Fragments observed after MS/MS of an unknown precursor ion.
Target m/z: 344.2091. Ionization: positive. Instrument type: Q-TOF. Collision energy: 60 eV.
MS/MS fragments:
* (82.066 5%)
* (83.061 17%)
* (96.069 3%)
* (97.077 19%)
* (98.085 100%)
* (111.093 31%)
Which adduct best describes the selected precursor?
[M+H]+
Deduce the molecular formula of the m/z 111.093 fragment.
C6H11N2+
Formula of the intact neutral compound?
C18H25N5O2
Candidate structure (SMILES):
CC(C)c1ccc(-c2noc(CN3CCN(CC(N)=O)CC3)n2)cc1
Chemical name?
2-[4-({3-[4-(propan-2-yl)phenyl]-1,2,4-oxadiazol-5-yl}methyl)piperazin-1-yl]acetamide
